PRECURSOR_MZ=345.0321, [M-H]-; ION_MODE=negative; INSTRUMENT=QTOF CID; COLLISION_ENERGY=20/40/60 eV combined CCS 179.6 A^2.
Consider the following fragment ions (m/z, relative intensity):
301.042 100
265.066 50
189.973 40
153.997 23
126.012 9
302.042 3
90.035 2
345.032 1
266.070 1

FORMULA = C13H15ClN2O5S
SMILES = CC1(CNS(=O)(=O)c2ccc(C(=O)O)c(Cl)c2)CCC(=O)N1
NAME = 2-chloro-4-{[(2-methyl-5-oxopyrrolidin-2-yl)methyl]sulfamoyl}benzoic acid
